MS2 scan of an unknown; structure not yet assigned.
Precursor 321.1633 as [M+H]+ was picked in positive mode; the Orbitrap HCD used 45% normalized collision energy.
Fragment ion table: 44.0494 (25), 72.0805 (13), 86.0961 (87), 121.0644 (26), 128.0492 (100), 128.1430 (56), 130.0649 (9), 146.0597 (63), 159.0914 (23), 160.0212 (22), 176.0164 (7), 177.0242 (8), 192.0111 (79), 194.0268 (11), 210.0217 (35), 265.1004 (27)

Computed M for [M+H]+: 321.1633 - 1.0073 = 320.1560
Mass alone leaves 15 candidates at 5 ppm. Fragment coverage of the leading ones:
C15H18F2N6 -0.2 ppm, 59%
C11H23F3N2O5 +0.4 ppm, 57%
C17H24N2O2S +0.5 ppm, 94%
m/z 192.0111 is explained by C17H24N2O2S as C9H6NO2S+; no subformula of C15H18F2N6 matches it.
Record: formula C17H24N2O2S; mass accuracy +0.5 ppm; RDBE 7; chosen by fragment support.
Interpreting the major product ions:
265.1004 C13H17N2O2S+, loss of butene (C4H8)
192.0111 C9H6NO2S+, loss of C8H19N
128.1430 C8H18N+, loss of C9H7NO2S
128.0492 C9H6N+, loss of C8H19NO2S
86.0961 C5H12N+, loss of C12H13NO2S
In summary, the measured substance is CCCCN(CCCC)S(=O)(=O)c1cccc2cccnc12, of composition C17H24N2O2S.
